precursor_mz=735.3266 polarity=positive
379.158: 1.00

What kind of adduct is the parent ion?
[2M+Na]+
Neutral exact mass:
356.1685
Suggest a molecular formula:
C14H19F3N8
Instrument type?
Bruker timsTOF Pro 2
Collision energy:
20 eV
Collision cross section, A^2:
249.3
